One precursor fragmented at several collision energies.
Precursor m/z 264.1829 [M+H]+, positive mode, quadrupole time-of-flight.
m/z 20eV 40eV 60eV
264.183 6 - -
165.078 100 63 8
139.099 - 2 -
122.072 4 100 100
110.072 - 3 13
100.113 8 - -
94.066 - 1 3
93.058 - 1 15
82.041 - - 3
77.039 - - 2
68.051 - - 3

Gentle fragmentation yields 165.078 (C7H9N4O+) as the main ion, while stronger fragmentation makes 122.072 (C6H8N3+) the main ion.
FRAGMENTS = 165.078 C7H9N4O+; 122.072 C6H8N3+; 110.072 C5H8N3+; 93.058 C6H7N+
FORMULA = C13H21N5O
SMILES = CCN(CC1CC1)C(=O)NCc1nnc2n1CCC2
NAME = 3-(cyclopropylmethyl)-3-ethyl-1-({5H,6H,7H-pyrrolo[2,1-c][1,2,4]triazol-3-yl}methyl)urea
